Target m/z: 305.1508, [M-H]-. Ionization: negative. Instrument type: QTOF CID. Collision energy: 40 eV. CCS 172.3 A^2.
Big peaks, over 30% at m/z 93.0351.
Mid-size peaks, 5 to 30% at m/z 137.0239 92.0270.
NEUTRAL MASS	306.1580
PRECURSOR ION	C16H21N2O4-
FRAGMENTS	137.0239 C7H5O3-, 93.0351 C6H5O-, 92.0270 C6H4O-
FORMULA	C16H22N2O4
RDBE	7
GROUPS	carboxylic acid; amide; tertiary amine; benzene ring; piperidine
SMILES	CN1CCCCC1C(=O)NCCOc1ccc(C(=O)O)cc1
NAME	4-{2-[(1-methylpiperidin-2-yl)formamido]ethoxy}benzoic acid
